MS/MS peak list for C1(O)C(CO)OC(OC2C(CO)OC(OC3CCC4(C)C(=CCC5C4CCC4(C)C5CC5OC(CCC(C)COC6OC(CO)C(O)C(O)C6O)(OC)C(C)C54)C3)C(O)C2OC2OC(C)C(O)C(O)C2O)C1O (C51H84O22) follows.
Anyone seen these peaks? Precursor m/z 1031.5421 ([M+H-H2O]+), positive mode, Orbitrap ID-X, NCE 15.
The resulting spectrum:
• (85.028, 74)
• (111.044, 133)
• (129.054, 152)
• (147.065, 114)
• (239.091, 238)
• (257.102, 240)
• (273.097, 114)
• (275.113, 138)
• (293.123, 898)
• (309.118, 167)
• (395.294, 481)
• (413.305, 999)
• (431.315, 149)
• (575.356, 141)
• (721.413, 130)
